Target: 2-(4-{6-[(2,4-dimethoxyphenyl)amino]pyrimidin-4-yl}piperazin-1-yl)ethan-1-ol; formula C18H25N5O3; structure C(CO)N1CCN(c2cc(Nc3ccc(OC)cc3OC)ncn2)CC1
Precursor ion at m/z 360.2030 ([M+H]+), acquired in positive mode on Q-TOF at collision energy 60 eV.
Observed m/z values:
strong (>30%): 189.067 215.091 216.083 241.109 245.104 259.120
medium (5-30%): 138.058 162.056 227.092 229.100 230.089 242.099 244.098 257.105 270.112 285.135
